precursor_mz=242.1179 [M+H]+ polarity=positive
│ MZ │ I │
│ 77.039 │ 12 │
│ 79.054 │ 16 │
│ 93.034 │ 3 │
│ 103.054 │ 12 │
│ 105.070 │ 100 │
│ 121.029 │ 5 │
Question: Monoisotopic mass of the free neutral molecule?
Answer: 241.1103
Question: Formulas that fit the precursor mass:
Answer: C7H17ClFN5O (+0.2 ppm), C15H15NO2 (+1.4 ppm), C9H21Cl2N3 (-2.6 ppm); 14 CHNOPSFCl formulas within 10 ppm
Question: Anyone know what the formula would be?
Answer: C15H15NO2
Question: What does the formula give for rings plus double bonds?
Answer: 9
Question: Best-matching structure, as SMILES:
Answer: Cc1ccc(CNC(=O)c2cccc(O)c2)cc1
Question: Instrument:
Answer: Bruker timsTOF Pro 2
Question: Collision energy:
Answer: 40 eV
Question: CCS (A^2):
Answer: 159.3
